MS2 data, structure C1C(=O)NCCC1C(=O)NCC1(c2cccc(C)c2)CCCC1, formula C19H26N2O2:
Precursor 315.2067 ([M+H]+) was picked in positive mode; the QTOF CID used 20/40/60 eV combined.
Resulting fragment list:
++, 5-30%: 77.0384 79.0541 81.0695 98.0603 103.0545 143.0818 173.1330 190.1598 298.1804
+++, 30-100%: 105.0701 126.0553 315.2075
CCS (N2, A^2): 175.5
